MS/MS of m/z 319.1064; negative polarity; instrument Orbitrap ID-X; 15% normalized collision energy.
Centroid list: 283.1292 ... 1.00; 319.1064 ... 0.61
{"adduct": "[M+Cl]-", "neutral_mass": "284.1372", "formula": "C13H20N2O5", "fragments": "283.1292 C13H19N2O5-", "smiles": "COc1cc(C(=O)NC(CCO)C2CCOCC2)on1"}
